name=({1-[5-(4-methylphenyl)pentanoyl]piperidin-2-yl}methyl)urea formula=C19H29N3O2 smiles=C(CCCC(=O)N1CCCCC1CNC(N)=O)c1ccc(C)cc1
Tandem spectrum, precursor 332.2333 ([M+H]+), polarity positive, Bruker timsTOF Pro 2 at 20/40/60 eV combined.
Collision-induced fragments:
data <- data.frame(Mz = c(91.055, 98.097, 105.071, 115.124, 131.086, 140.119, 141.103, 158.130, 175.112, 272.202, 289.228, 315.208),
  rel_int = c(67, 185, 186, 60, 342, 47, 999, 46, 83, 161, 74, 639))
